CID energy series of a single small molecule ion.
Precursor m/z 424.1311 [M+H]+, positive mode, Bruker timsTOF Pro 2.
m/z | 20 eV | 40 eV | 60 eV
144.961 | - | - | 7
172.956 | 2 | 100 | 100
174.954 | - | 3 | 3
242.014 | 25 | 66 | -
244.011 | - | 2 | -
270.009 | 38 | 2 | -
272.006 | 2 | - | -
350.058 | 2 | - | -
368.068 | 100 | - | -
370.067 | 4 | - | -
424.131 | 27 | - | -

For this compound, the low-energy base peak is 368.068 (C15H16Cl2N5O2+) and the high-energy base peak is 172.956 (C7H3Cl2O+).
{"formula": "C19H23Cl2N5O2", "smiles": "CC(C)(C)n1ncnc1CNC(=O)C1CCCN1C(=O)c1cc(Cl)ccc1Cl"}
